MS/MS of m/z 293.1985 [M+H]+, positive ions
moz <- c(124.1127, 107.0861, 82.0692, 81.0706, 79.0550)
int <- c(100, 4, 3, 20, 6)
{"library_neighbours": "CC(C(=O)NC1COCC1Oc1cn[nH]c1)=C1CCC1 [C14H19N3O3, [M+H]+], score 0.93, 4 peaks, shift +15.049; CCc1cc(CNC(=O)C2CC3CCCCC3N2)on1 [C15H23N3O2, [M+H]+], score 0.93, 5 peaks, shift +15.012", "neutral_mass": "292.1899", "formula": "C15H24N4O2", "precursor_ion": "C15H25N4O2+", "smiles": "C1CCC2NC(C(=O)N(C)Cc3nc(CC)no3)CC2C1", "instrument": "Bruker timsTOF Pro 2", "collision_energy": "40 eV"}
